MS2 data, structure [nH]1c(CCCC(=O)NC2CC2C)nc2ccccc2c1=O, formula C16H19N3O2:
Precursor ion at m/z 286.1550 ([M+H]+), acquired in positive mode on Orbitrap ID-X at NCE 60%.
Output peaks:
#mass/charge	Rel. Int.	ion
187.0867	100	C11H11N2O+
173.0711	14	C10H9N2O+
170.0602	4	C11H8NO+
161.0708	6	C9H9N2O+
120.0442	6
72.0805	8	C4H10N+
55.0540	6	C4H7+
55.0176	13	C3H3O+
